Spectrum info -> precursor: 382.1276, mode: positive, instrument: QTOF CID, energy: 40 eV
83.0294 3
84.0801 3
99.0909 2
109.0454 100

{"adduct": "[M+NH4]+", "formula": "C14H21FN2O4S2", "fragments": "109.0454 C7H6F+; 84.0801 C5H10N+", "smiles": "CCS(=O)(=O)N1CCC(NS(=O)(=O)Cc2ccc(F)cc2)CC1"}
